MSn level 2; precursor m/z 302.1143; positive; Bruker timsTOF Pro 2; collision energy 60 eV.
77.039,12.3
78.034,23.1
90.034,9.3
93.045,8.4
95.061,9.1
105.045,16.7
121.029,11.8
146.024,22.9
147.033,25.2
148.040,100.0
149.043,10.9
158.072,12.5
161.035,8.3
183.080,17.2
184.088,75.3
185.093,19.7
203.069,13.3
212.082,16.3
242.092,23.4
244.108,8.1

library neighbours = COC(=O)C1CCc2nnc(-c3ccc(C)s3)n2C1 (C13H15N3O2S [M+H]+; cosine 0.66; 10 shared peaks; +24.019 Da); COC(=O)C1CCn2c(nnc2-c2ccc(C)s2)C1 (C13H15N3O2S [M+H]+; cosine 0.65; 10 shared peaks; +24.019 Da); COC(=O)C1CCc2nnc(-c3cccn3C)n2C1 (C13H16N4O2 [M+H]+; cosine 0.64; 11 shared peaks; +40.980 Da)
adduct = [M+H]+
neutral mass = 301.1063
candidate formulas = C15H15N3O4 (+2.5 ppm), C18H14F3N (-2.7 ppm), C15H15F4NO (-6.5 ppm), C10H21FNO6P (-6.7 ppm), C15H16ClN5 (-8.0 ppm); 38 CHNOPSFCl formulas within 10 ppm
formula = C15H15N3O4
fragments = 242.092 C13H12N3O2+; 212.082 C12H10N3O+; 184.088 C11H10N3+; 158.072 C9H8N3+; 105.045 C6H5N2+
smiles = C1Cc2nnc(-c3ccc4c(c3)OCO4)n2CC1C(=O)OC
